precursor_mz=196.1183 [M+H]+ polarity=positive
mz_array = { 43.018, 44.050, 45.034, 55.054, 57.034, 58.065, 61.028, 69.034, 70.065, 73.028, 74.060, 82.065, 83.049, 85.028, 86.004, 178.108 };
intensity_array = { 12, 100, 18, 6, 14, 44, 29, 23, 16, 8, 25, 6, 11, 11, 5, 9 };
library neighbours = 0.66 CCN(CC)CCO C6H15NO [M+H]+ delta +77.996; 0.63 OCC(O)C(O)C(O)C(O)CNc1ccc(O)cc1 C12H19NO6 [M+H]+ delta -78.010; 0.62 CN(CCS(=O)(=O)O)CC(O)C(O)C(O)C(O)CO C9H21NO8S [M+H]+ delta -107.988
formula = C7H17NO5
fragments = 61.028 C2H5O2+; 58.065 C3H8N+; 44.050 C2H6N+
groups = alcohol; secondary amine
smiles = C(O)(CNC)C(O)C(O)C(O)CO
name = meglumine
instrument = Orbitrap ID-X
collision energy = NCE 45%
